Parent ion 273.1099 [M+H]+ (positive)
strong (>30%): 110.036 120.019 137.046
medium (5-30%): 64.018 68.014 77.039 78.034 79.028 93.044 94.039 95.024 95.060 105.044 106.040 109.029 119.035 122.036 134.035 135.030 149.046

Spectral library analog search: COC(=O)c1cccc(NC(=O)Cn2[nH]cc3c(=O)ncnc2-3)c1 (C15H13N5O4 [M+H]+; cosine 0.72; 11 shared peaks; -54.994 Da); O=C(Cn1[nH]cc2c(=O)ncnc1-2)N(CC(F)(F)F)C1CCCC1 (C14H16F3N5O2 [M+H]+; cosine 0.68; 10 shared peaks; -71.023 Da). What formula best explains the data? C12H12N6O2. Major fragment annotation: 149.046 C6H5N4O+, 137.046 C5H5N4O+, 120.019 C5H2N3O+. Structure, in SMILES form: Cc1nc(Cn2cnc3c(cnn3C3CC3)c2=O)no1. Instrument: Bruker timsTOF Pro 2. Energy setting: 60 eV. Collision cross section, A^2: 163.5.
